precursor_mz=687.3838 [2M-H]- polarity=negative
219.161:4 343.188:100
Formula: C17H24N6O2
Instrument: Bruker timsTOF Pro 2
Collision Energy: 40 eV
Ccs: 270.9
